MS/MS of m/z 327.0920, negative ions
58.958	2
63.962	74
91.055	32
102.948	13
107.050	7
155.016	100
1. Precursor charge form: [M-H]-
2. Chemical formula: C16H16N4O2S
3. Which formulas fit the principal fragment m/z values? 155.016 C7H7O2S-, 91.055 C7H7-, 63.962 O2S-
4. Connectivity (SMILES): Cc1ccc(S(=O)(=O)Nn2nnc(-c3ccccc3)c2C)cc1
5. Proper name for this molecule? 4-methyl-N-(5-methyl-4-phenyl-1H-1,2,3-triazol-1-yl)benzenesulfonamide
6. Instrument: Orbitrap ID-X
7. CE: NCE 60
